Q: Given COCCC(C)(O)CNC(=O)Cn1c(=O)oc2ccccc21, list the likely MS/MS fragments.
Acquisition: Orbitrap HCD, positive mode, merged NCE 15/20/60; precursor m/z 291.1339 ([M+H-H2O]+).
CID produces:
s (above 30% of base peak)	84.0807 [C5H10N+], 95.0494 [C6H7O+], 148.0394 [C8H6NO2+], 176.0342 [C9H6NO3+], 259.1077 [C14H15N2O3+]
m (5-30%)	53.0387 [C4H5+], 67.0542 [C5H7+], 77.0387 [C6H5+], 104.0497 [C7H6N+], 105.0450, 291.1341 [C15H19N2O4+]
w (below 5%)	45.0336 [C2H5O+], 96.0808 [C6H10N+]
